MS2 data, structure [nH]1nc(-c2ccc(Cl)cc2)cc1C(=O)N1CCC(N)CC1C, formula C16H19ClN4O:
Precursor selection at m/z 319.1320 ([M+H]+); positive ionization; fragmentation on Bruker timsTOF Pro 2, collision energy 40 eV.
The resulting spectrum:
strong (>30%): 205.0173
medium (5-30%): 98.0964 150.0116
CCS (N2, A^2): 180.0
